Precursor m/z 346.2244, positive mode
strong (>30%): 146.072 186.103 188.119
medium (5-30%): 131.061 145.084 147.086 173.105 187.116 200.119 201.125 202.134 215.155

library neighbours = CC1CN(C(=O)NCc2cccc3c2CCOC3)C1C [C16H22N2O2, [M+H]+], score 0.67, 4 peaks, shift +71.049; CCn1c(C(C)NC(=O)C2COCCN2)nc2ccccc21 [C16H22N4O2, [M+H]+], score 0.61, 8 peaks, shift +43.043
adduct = [M+H]+
neutral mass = 345.2165
candidate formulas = C10H29ClFN9O (+1.0 ppm), C15H28FN5O3 (-1.4 ppm), C18H27N5O2 (+1.9 ppm), C18H35NOS2 (+3.2 ppm), C13H25F2N9 (-8.6 ppm); 19 CHNOPSFCl formulas within 10 ppm
formula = C18H27N5O2
groups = amide; imide; aniline nitrogen; urea; benzene ring; pyrrolidine
smiles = C1CCCN1c1cccc(N2CCCC2)c1NCC(=O)NC(=O)NC
instrument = Bruker timsTOF Pro 2
collision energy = 60 eV
ccs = 184.4
